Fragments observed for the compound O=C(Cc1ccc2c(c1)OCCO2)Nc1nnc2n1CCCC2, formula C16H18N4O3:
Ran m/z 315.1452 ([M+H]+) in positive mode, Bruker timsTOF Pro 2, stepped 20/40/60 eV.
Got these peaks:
139.0986 <100> C6H11N4+; 315.1463 <62> C16H19N4O3+; 149.0603 <23> C9H9O2+; 97.0516 <14> C3H5N4+; 123.0447 <4> C7H7O2+; 98.0590 <3>; 77.0394 <3> C6H5+
